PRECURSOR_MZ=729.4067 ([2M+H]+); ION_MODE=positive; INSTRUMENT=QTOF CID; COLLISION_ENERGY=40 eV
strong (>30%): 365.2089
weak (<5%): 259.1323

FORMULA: C20H24N6O
SMILES: N1(Cc2cccc(C)c2)CCN(C(=O)c2nc3nc(C)cc(C)n3n2)CC1
